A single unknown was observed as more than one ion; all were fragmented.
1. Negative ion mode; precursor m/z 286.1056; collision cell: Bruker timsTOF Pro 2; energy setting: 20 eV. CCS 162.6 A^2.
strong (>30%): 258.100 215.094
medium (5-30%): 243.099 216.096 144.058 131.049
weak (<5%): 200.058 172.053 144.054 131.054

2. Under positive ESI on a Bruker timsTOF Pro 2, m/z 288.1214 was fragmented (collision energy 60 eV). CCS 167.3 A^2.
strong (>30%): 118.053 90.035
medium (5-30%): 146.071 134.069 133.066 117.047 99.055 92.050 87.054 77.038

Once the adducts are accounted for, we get 287.1129 from 286.1056 as [M-H]-; 287.1141 from 288.1214 as [M+H]+.
Question: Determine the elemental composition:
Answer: C12H13N7O2
Question: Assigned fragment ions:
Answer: from the [M-H]- precursor, 258.100 C12H12N5O2-; 243.099 C11H11N6O-; 172.053 C9H6N3O-; 144.058 C8H6N3-
Question: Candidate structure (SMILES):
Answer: O=C(CNc1cccc(-n2cnnn2)c1)N1CCNC1=O
